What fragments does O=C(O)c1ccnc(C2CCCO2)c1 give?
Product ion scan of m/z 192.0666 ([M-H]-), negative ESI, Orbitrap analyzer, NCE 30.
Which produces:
strong (>30%): 94.0299
medium (5-30%): 66.0348 97.0296 118.0664 120.0457 134.0612 148.0770 192.0667
weak (<5%): 41.9983 44.9980 92.0505
